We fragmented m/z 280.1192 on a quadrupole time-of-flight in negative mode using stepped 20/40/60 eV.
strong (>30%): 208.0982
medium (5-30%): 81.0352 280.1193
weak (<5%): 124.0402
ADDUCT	[M-H]-
CANDIDATE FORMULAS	C14H19NO5 (+0.5 ppm), C8H20N5O4P (+4.2 ppm), C15H20FNOS (+5.4 ppm), C18H19NS (+9.4 ppm); 15 CHNOPSFCl formulas within 10 ppm
FORMULA	C14H19NO5
FRAGMENTS	208.0982 C11H14NO3-, 124.0402 C6H6NO2-, 81.0352 C5H5O-
SMILES	Cc1cc(C(=O)N(CCC(=O)O)CC2CCCO2)co1
